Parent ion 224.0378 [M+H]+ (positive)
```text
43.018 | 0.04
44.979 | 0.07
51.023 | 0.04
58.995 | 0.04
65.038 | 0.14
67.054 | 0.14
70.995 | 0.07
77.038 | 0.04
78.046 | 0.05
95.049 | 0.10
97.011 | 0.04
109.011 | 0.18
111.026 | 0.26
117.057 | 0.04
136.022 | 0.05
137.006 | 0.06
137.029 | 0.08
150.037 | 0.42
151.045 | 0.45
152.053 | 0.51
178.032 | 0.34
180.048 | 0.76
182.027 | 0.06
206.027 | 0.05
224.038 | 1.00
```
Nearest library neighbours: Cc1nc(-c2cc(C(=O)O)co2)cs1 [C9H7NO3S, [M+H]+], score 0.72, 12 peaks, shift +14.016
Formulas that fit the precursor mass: C10H9NO3S (+0.9 ppm), C7H10FNO4S (-4.2 ppm), C5H10ClN5OS (+4.8 ppm); 6 CHNOPSFCl formulas within 5 ppm
MolecularFormula: C10H9NO3S
Functional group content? carboxylic acid, furan, thiazole
Give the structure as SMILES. Cc1nc(-c2cc(C(=O)O)oc2C)cs1
Chemical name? 5-methyl-4-(2-methyl-1,3-thiazol-4-yl)furan-2-carboxylic acid
Which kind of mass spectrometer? Orbitrap ID-X, MSn scans merged into one pseudo-MS2
Which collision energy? stepped or merged NCE 20/30/40/60
